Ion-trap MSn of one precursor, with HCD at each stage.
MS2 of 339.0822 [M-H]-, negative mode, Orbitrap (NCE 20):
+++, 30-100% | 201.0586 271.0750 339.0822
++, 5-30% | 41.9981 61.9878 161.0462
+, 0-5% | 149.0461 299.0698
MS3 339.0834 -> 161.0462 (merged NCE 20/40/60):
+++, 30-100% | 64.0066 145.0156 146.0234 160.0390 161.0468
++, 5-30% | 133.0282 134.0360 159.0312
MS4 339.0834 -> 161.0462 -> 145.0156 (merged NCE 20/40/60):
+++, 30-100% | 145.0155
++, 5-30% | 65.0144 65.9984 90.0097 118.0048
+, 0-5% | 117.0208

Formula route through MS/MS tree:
C15H14ClF2N4O- -(C8H9ClF2)-> C7H5N4O- -(CH4)-> C6HN4O-
- Suggest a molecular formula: C15H15ClF2N4O
- Candidate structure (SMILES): Cn1ncc(NC(=O)N2CC(c3ccc(Cl)cc3)C2)c1C(F)F
- Compound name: 3-(4-chlorophenyl)-N-[5-(difluoromethyl)-1-methyl-1H-pyrazol-4-yl]azetidine-1-carboxamide
